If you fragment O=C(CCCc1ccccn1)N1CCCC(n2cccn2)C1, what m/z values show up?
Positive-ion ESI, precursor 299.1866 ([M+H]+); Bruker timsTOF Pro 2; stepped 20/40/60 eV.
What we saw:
78.034:2[C5H4N+] 84.081:3[C5H10N+] 92.050:13[C6H6N+] 120.082:76[C8H10N+] 148.076:100[C9H10NO+] 299.187:4[C17H23N4O+]
